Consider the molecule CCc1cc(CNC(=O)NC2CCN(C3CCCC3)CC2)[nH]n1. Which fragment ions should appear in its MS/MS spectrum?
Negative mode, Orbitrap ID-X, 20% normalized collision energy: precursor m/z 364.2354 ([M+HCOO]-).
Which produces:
| m/z | rel. int. | ion |
|---|---|---|
| 44.998 | 100 |  |
| 124.088 | 62 | C6H10N3- |
| 150.067 | 5 | C7H8N3O- |
| 318.230 | 90 | C17H28N5O- |
